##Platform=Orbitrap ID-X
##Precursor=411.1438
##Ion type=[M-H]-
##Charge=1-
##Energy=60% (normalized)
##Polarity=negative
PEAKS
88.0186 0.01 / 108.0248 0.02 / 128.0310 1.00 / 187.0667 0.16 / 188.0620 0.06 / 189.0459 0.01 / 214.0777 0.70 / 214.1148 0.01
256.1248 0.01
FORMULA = C22H19F3N4O
SMILES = O=C(Nc1cc(F)cc(F)c1)C1CCCN(c2ccnc(-c3ccc(F)cc3)n2)C1
